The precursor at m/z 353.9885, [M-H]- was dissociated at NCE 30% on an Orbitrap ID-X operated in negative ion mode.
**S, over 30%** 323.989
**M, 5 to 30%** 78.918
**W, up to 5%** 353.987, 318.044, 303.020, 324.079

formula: C16H10BrN3O2
fragments: 323.989 C16H9BrN2O-, 78.918 Br-
diagnostic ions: 78.918 = bromide
class: Organoheterocyclic compounds > Indoles and derivatives > Hydroxyindoles
smiles: O=Nc1c(-c2c(O)[nH]c3cc(Br)ccc23)[nH]c2ccccc12
